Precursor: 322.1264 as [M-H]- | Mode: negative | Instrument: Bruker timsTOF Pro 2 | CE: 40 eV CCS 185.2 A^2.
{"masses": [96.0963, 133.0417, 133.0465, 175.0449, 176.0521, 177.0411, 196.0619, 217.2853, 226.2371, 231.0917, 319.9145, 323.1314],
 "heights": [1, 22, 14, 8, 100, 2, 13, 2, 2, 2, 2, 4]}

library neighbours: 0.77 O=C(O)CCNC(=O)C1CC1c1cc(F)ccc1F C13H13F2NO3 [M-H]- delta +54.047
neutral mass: 323.1333
formula: C17H19F2NO3
groups: carboxylic acid; amide; benzene ring; aryl fluoride
smiles: O=C(O)C1CCC(NC(=O)C2CC2c2c(F)cccc2F)CC1
